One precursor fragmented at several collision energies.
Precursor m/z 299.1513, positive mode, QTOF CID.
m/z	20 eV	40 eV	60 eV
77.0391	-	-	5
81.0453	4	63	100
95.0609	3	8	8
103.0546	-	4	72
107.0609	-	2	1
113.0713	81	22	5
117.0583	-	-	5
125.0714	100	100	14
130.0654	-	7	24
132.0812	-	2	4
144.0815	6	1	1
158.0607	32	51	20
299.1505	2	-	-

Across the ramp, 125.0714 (C6H9N2O+) is the base peak at the low end and 81.0453 (C4H5N2+) at the high end.
Question: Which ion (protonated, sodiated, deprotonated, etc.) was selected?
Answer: [M+H]+
Question: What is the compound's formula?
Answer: C16H18N4O2
Question: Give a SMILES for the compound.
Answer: Cc1ccc2cc(C(=O)NCc3cnn(CCO)c3)[nH]c2c1
